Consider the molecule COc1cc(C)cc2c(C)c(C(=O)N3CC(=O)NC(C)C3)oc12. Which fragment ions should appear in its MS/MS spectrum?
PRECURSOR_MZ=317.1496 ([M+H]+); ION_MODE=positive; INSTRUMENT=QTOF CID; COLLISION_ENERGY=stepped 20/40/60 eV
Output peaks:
[78.047,2%] [91.055,8%] [103.055,3%] [104.062,7%] [113.071,5%](C5H9N2O+) [115.055,9%](C9H7+) [117.070,8%](C9H9+) [132.057,9%](C9H8O+)
[147.081,21%](C10H11O+) [160.052,3%](C10H8O2+) [175.076,3%](C11H11O2+) [188.048,4%] [203.071,100%](C12H11O3+) [260.129,18%](C15H18NO3+) [289.155,5%](C16H21N2O3+) [317.150,5%](C17H21N2O4+)
Ion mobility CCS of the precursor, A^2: 177.4
